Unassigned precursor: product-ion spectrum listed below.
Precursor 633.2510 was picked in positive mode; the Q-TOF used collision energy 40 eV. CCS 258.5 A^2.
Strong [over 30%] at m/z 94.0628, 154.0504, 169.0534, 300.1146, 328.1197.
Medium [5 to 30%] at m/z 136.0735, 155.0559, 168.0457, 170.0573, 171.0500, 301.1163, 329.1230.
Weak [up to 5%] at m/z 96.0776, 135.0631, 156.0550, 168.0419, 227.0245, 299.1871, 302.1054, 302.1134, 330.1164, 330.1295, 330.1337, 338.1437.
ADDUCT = [2M+Na]+
FORMULA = C14H19N5OS
SMILES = CCC(C)NC(=O)CSc1nnnn1-c1ccc(C)cc1
